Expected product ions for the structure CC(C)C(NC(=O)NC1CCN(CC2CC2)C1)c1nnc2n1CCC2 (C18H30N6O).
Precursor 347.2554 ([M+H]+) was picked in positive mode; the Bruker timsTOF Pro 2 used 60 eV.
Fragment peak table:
minor (0-5%): 82.066 / 113.071 / 124.087 / 124.112 / 148.087 / 167.118
moderate (5-30%): 68.050 / 82.040 / 109.063 / 122.071 / 123.079 / 125.072 / 136.075 / 136.087 / 149.095 / 207.124
major (30-100%): 110.071 / 164.119
CCS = 187.6
